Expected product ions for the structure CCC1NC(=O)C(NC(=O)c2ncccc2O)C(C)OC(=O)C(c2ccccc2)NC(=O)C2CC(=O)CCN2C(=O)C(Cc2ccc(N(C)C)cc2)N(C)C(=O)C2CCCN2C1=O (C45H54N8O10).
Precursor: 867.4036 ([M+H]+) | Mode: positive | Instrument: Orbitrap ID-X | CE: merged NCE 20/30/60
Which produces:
MZ=70.0649|INT=0.07 [C4H8N+] MZ=106.0649|INT=0.07 MZ=118.0648|INT=0.06 [C8H8N+] MZ=134.0962|INT=1.00 [C9H12N+] MZ=177.0658|INT=0.34 MZ=177.1386|INT=0.07 MZ=205.0608|INT=0.40 MZ=233.1282|INT=0.09 MZ=274.1915|INT=0.14 MZ=277.1185|INT=0.07 MZ=290.1137|INT=0.38 MZ=302.1865|INT=0.07 MZ=374.1707|INT=0.08 MZ=481.1707|INT=0.12 MZ=566.2243|INT=0.10 MZ=663.2772|INT=0.11
